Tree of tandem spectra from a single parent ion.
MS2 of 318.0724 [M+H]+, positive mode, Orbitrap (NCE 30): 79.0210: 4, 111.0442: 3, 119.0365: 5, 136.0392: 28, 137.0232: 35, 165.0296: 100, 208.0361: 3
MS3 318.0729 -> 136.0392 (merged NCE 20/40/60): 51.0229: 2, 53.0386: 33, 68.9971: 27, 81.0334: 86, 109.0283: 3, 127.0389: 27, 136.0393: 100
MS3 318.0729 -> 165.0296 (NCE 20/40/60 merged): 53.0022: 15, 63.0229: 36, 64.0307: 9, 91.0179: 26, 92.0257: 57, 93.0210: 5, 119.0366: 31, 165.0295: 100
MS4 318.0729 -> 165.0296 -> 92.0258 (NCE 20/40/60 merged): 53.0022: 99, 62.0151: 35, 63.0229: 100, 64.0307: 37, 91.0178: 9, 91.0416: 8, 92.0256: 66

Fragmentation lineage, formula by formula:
C14H12N3O6+ -(C7H6N2O4)-> C7H6NO2+
C14H12N3O6+ -(C7H7NO3)-> C7H5N2O3+ -(CHN2O2)-> C6H4O+
MolecularFormula: C14H11N3O6. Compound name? Neuraminidase-IN-1. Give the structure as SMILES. O=C(NN=Cc1ccc(O)c([N+](=O)[O-])c1)c1cc(O)cc(O)c1.
